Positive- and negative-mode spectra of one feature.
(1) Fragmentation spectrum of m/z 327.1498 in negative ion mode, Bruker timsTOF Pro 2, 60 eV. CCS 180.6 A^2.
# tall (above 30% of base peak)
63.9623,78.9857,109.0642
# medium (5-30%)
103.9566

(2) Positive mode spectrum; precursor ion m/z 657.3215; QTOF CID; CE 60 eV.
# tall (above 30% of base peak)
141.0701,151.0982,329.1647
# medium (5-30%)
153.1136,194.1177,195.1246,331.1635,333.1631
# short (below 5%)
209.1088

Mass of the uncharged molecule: 328.1571 from 327.1498 as [M-H]-; 328.1571 from 657.3215 as [2M+H]+.
Formula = C14H24N4O3S
Fragments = from the [2M+H]+ precursor, 195.1246 C9H15N4O+, 153.1136 C7H13N4+, 151.0982 C7H11N4+
Smiles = CCc1nnc2n1CCN(C(=O)CS(=O)(=O)CCC(C)C)C2
Name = 1-{3-ethyl-5H,6H,7H,8H-[1,2,4]triazolo[4,3-a]pyrazin-7-yl}-2-(3-methylbutanesulfonyl)ethan-1-one
